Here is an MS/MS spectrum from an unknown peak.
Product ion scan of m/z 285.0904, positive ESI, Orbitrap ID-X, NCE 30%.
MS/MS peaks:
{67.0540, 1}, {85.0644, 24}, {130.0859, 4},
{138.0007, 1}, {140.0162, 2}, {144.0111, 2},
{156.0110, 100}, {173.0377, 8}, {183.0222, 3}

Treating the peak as [M+H]+ leaves a neutral of 285.0904 - 1.0073 = 284.0831 Da.
Candidate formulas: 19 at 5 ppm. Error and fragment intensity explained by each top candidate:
C12H16N2O4S +0.2 ppm, 100%
C10H10F2N6O2 -0.7 ppm, 95%
C11H14FN4O2P -2.5 ppm, 29%
C7H17ClN6O2S +3.2 ppm, 27%
C13H9FN6O +3.3 ppm, 95%
m/z 130.0859 is explained by C12H16N2O4S as C6H12NO2+; no subformula of C10H10F2N6O2 matches it.
The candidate C12H16N2O4S wins on explained fragment intensity; error +0.2 ppm, RDBE 6.
Fragment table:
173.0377 C6H9N2O2S+, loss of C6H8O2
156.0110 C6H6NO2S+, loss of C6H11NO2
130.0859 C6H12NO2+, loss of C6H5NO2S
85.0644 C5H9O+, loss of C7H8N2O3S
Interpreted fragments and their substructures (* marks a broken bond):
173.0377 *NCCc1nc(C(=O)O)cs1
156.0110 *CCc1nc(C(=O)O)cs1
130.0859 *NC(=O)C1CCCCO1
85.0644 *C1CCCCO1
So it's O=C(O)c1csc(CCNC(=O)C2CCCCO2)n1, which fits C12H16N2O4S.
